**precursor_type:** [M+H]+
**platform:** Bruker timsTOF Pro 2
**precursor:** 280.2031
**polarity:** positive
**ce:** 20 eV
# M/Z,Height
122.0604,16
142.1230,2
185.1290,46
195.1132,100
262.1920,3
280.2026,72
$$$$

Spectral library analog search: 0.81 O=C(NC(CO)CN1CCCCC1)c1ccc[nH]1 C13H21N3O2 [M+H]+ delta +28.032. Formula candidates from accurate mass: C13H30NO3P (-1.8 ppm), C15H25N3O2 (+4.1 ppm), C12H29N3O2S (-8.0 ppm); 9 CHNOPSFCl formulas within 10 ppm. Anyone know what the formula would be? C15H25N3O2. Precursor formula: C15H26N3O2+. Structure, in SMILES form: Cc1ccc(C(=O)NC(CO)CN2CCCCC2)n1C. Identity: N-[1-hydroxy-3-(piperidin-1-yl)propan-2-yl]-1,5-dimethyl-1H-pyrrole-2-carboxamide.
